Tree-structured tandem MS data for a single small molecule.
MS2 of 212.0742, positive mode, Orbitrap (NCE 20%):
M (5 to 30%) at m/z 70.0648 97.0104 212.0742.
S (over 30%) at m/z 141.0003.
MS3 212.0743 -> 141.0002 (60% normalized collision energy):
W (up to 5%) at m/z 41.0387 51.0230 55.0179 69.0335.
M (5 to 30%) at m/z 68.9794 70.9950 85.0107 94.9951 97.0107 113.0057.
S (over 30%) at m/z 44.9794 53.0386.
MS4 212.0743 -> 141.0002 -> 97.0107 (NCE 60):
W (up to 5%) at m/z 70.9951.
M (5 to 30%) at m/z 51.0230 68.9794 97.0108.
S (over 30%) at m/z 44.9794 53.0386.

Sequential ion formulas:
C10H14NO2S+ -(C4H9N)-> C6H5O2S+ -(CO2)-> C5H5S+
Q: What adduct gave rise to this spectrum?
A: [M+H]+
Q: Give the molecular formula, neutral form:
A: C10H13NO2S
Q: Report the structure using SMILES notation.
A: c1(C(=O)O)ccc(CN2CCCC2)s1
